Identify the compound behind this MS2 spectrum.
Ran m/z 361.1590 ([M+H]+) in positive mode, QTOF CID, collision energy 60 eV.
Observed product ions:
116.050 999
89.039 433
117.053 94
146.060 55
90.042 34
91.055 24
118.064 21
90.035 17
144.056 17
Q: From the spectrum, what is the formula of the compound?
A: C19H24N2O3S
Q: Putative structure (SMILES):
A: COc1cc(C#N)ccc1CN1C2CC3CCC2(CS1(=O)=O)C3(C)C
